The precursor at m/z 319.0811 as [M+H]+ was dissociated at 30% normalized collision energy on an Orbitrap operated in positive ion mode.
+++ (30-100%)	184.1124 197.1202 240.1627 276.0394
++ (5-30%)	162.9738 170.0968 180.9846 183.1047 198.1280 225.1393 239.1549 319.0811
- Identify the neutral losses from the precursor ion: Br (a bromine radical) to 240.1627
- From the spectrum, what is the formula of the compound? C16H19BrN2
- Which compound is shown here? Antidepressant agent 1
- Assigned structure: c1cc2c(cc1Br)c1c3n2CCN(CC)C3CCC1
